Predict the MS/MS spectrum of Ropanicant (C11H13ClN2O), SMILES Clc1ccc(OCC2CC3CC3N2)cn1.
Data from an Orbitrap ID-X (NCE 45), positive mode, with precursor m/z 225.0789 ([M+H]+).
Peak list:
HIGH [over 30%]:
56.049, 67.054, 68.049, 79.054, 81.057, 94.065, 96.081, 130.005
MID [5 to 30%]:
42.034, 43.042, 70.065, 80.049, 82.065, 95.049, 225.080
